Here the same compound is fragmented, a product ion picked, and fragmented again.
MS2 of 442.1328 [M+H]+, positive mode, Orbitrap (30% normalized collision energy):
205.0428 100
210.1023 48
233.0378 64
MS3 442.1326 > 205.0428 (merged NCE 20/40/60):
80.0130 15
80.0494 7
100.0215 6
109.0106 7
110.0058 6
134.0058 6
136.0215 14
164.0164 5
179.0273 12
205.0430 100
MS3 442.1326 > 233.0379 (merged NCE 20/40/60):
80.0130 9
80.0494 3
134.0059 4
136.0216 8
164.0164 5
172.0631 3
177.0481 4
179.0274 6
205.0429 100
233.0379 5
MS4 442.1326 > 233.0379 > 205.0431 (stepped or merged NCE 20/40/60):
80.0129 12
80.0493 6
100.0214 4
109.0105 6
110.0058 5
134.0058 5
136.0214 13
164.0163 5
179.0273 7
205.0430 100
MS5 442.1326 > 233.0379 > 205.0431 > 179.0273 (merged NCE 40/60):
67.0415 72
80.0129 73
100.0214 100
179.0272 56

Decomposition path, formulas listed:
C24H20N5O2S+ -(C14H11N3O)-> C10H9N2OS+
C24H20N5O2S+ -(C13H11N3)-> C11H9N2O2S+ -(CO)-> C10H9N2OS+ -(C2H2)-> C8H7N2OS+
Question: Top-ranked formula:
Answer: C24H19N5O2S
Question: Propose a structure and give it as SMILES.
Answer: CC(C(=O)Nc1ccccc1-c1cn2ccccc2n1)n1nc(-c2cccs2)ccc1=O
